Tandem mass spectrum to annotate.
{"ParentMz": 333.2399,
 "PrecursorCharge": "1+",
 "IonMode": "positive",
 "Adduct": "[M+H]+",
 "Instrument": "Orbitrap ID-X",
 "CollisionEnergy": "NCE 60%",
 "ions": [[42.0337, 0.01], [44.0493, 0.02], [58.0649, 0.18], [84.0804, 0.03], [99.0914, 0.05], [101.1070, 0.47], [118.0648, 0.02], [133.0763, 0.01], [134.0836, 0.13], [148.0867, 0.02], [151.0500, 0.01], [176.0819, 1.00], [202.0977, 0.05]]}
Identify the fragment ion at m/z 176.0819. C9H10N3O+
Formula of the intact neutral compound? C17H28N6O
Groups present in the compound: tertiary amine; aniline nitrogen; urea; pyridine; piperazine
Q: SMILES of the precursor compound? CN1CCN(C(=O)NCc2ccnc(N3CCN(C)CC3)c2)CC1
